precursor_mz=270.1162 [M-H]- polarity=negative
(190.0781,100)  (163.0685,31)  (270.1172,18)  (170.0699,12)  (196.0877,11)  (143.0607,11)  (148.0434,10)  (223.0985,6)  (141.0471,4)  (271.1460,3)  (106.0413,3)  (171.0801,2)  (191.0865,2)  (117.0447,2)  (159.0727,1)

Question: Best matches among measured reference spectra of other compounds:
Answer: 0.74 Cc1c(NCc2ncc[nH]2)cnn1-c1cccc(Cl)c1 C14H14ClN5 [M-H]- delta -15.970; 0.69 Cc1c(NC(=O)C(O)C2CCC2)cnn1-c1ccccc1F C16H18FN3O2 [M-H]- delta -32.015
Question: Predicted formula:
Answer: C14H14FN5
Question: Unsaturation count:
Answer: 10
Question: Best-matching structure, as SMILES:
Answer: Cc1c(NCc2ncc[nH]2)cnn1-c1ccccc1F
Question: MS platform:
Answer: Bruker timsTOF Pro 2
Question: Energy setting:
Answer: 20 eV
Question: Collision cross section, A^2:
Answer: 166.1
